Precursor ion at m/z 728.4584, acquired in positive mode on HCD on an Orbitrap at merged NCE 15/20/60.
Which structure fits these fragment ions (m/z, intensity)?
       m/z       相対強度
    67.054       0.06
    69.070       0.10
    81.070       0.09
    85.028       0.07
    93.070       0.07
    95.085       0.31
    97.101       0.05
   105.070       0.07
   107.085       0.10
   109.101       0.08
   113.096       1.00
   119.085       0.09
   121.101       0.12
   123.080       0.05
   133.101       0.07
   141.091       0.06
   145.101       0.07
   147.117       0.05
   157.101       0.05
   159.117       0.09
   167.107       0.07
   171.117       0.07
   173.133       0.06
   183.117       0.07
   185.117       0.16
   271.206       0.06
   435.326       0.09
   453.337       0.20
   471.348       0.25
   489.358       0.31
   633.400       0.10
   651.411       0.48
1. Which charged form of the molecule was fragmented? [M+NH4]+
2. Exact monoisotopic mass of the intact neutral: 710.4241
3. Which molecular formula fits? C38H62O12
4. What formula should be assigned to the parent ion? C38H66NO12+
5. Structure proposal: CC(=O)OC1CC2(C)C3CC=C4C(CC(OC5OC(CO)C(O)C(O)C5O)C(O)C4(C)C)C3(C)CCC2(C)C1C(C)(O)C(=O)CCC(C)(C)O
